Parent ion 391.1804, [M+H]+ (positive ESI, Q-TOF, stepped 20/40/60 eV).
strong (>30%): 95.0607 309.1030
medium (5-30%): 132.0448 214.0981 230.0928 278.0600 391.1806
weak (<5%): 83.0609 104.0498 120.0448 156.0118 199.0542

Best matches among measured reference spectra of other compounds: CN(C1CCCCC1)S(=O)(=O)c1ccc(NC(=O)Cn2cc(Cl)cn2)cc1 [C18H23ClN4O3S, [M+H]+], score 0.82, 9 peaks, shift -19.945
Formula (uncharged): C19H26N4O3S
Neutral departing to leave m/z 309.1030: C6H10
Please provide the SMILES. c1(C)cnn(CC(=O)Nc2ccc(S(=O)(=O)N(C)C3CCCCC3)cc2)c1
